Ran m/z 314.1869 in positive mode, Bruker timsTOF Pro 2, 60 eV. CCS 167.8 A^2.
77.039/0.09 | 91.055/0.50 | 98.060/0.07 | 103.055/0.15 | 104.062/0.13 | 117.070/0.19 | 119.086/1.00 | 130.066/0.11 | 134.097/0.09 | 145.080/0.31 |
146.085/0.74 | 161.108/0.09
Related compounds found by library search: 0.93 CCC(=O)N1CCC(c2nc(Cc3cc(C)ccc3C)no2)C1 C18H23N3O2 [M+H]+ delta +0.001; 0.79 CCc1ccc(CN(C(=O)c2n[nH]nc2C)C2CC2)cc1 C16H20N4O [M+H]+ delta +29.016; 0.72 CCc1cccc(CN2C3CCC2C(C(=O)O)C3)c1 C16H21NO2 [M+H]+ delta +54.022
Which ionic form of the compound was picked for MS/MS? [M+H]+
Q: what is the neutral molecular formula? C18H23N3O2
Informative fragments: 91.055 = benzyl/tropylium; 77.039 = phenyl
Which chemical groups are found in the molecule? amide, benzene ring, pyrrolidine
Elucidated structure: CCC(=O)N1CCC(c2nc(Cc3cc(C)cc(C)c3)no2)C1
What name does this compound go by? 1-(3-{3-[(3,5-dimethylphenyl)methyl]-1,2,4-oxadiazol-5-yl}pyrrolidin-1-yl)propan-1-one
